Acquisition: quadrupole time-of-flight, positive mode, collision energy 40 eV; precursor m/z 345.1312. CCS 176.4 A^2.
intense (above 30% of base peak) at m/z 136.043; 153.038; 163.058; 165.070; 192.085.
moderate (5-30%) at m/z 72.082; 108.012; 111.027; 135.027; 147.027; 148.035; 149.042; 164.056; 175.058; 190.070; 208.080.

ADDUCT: [M+H]+
FORMULA: C15H24N2O3S2
SMILES: CCN(CC)S(=O)(=O)N1CCC2(CC1)OCCc1ccsc12
